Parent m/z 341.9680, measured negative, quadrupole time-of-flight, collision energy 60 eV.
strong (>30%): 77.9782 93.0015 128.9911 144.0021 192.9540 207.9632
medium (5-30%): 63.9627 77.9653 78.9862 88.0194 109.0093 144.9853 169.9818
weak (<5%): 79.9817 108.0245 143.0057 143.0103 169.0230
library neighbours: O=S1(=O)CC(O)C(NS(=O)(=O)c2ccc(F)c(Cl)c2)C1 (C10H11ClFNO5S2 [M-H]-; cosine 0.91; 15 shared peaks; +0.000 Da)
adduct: [M-H]-
candidate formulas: C10H11ClFNO5S2 (+0.5 ppm), C8H11Cl2F3NO4P (-0.6 ppm), C12H8ClFN3O2PS (+1.6 ppm); 90 CHNOPSFCl formulas within 10 ppm
formula: C10H11ClFNO5S2
smiles: O=S1(=O)CC(O)C(NS(=O)(=O)c2cc(F)cc(Cl)c2)C1
